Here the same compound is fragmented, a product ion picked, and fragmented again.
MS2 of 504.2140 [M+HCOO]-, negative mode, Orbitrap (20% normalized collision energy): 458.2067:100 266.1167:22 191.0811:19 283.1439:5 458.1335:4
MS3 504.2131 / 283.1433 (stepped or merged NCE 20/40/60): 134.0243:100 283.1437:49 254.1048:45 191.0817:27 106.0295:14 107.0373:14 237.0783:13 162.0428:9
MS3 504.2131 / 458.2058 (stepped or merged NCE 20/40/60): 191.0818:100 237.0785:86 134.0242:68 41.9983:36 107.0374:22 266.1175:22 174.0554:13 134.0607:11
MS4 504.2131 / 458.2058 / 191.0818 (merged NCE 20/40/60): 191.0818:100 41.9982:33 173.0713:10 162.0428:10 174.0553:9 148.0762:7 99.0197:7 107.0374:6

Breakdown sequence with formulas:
C28H30N3O6-, minus C11H11NO4 gives C17H19N2O2-
C28H30N3O6-, minus CH2O2 gives C27H28N3O4-, minus C17H17NO2 gives C10H11N2O2-
{"formula": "C27H29N3O4", "smiles": "CCOc1ccc(NC(=O)C(Cc2ccccc2)NC(=O)CNC(=O)c2ccc(C)cc2)cc1"}
